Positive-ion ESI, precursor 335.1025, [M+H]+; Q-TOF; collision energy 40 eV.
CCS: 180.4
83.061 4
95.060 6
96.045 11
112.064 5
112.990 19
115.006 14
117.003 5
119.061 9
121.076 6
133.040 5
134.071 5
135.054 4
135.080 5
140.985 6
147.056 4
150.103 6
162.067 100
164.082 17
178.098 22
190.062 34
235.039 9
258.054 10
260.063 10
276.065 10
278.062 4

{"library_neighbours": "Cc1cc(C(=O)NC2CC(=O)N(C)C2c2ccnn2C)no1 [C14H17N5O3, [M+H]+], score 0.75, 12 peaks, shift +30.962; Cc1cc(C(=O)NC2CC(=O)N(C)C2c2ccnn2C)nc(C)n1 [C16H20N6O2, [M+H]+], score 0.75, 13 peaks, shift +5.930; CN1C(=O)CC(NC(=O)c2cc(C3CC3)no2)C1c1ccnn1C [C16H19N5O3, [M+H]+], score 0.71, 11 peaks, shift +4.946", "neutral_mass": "334.0945", "formula": "C14H15ClN6O2", "precursor_ion": "C14H16ClN6O2+", "smiles": "CN1C(=O)CC(NC(=O)c2ncncc2Cl)C1c1ccnn1C"}
